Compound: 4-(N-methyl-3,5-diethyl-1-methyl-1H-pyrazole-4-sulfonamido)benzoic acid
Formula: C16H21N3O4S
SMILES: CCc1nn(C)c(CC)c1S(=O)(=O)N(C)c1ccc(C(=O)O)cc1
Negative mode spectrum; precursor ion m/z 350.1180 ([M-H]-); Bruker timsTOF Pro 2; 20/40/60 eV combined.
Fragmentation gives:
105.059	25
120.045	7
137.108	14
149.048	21
200.063	25
201.071	52
306.129	19
350.119	100
Collision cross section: 184.5
